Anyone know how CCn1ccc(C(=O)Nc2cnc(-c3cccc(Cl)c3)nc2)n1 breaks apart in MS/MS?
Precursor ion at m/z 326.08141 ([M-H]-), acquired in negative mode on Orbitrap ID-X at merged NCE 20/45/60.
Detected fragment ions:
41.99814;6 <CNO->
67.02980;37 <C3H3N2->
68.05028;5
95.02462;4 <C4H3N2O->
95.06100;9 <C5H7N2->
115.03023;2
204.03342;3 <C10H7ClN3->
228.03327;4
230.01227;17 <C11H5ClN3O->
298.04926;4 <C14H9ClN5O->
326.08130;100 <C16H13ClN5O->
